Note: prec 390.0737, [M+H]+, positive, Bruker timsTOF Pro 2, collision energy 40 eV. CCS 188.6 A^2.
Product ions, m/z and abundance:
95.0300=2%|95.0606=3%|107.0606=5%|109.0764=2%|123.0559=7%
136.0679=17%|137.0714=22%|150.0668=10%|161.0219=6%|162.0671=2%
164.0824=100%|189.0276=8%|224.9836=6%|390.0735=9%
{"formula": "C15H14F3N3O4S", "smiles": "Cn1cnc2c(c1=O)CCN(S(=O)(=O)c1ccc(OC(F)(F)F)cc1)C2"}
